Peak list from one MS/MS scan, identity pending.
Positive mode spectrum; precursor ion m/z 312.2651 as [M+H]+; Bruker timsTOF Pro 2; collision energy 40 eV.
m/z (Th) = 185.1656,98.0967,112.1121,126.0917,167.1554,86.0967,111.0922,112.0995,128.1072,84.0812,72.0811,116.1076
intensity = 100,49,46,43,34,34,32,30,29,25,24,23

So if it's [M+H]+, the molecule itself is 312.2651 - 1.0073 = 311.2578 Da.
The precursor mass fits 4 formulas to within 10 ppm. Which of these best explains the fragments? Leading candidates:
C17H33N3O2 +1.8 ppm, 100%
C10H30FN9O +6.7 ppm, 17%
C15H32F3N3 +9.6 ppm, 12%
C12H31F2N7 -9.9 ppm, 12%
Fragments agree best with C17H33N3O2, which has 3 rings plus double bonds and a +1.8 ppm error.
Interpreting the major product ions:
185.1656 C10H21N2O+, loss of C7H13NO
167.1554 C10H19N2+, loss of C7H15NO2
126.0917 C7H12NO+, loss of C10H22N2O
112.1121 C7H14N+, loss of C10H20N2O2
111.0922 C6H11N2+, loss of C11H23NO2
98.0967 C6H12N+, loss of C11H22N2O2
86.0967 C5H12N+, loss of C12H22N2O2
The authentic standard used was 2-[4-(2-hydroxy-2-methylpropyl)-1,4-diazepan-1-yl]-1-(3-methylpiperidin-1-yl)ethan-1-one, C17H33N3O2, SMILES CC1CCCN(C(=O)CN2CCCN(CC(C)(C)O)CC2)C1.
